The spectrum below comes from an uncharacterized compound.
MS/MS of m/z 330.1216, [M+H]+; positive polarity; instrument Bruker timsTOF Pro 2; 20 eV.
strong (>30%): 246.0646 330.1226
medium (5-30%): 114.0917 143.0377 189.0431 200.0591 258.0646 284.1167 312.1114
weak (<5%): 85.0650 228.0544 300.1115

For [M+H]+ the neutral molecule weighs 330.1216 - 1.0073 = 329.1143.
Elemental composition C14H20ClN3O4 (+0.3 ppm, RDBE 6), picked from 58 formulas within 10 ppm.
Fragment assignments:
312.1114 C14H19ClN3O3+, loss of water (H2O)
300.1115 C13H19ClN3O3+, loss of formaldehyde (CH2O)
284.1167 C13H19ClN3O2+, loss of formic acid (or H2O + CO) (CH2O2)
258.0646 C10H13ClN3O3+, loss of C4H8O
246.0646 C9H13ClN3O3+, loss of C5H8O
200.0591 C8H11ClN3O+, loss of C6H10O3
143.0377 C6H8ClN2+, loss of C8H13NO4
114.0917 C6H12NO+, loss of C8H9ClN2O3
85.0650 C5H9O+, loss of C9H12ClN3O3
Record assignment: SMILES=C(=O)(O)CN(C(=O)Cn1nc(C)c(Cl)c1C)C1CCOCC1; formula=C14H20ClN3O4
